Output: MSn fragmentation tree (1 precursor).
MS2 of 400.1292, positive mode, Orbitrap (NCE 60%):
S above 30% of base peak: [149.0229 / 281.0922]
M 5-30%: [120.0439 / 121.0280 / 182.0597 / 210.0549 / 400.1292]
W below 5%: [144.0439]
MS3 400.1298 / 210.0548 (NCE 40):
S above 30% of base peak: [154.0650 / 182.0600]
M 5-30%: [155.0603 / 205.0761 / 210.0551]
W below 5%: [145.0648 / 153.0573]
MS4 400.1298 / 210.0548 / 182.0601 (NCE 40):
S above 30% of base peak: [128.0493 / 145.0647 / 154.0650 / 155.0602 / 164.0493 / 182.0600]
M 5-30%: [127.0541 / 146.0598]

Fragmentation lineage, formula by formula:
C23H18N3O4+, minus C10H10N2O2 gives C13H8NO2+, minus CO gives C12H8NO+
How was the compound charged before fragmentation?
[M+H]+
Which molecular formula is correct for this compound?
C23H17N3O4
Connectivity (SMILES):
Cc1nc2ccccc2c(=O)n1-c1cccc(NC(=O)c2ccc3c(c2)OCO3)c1
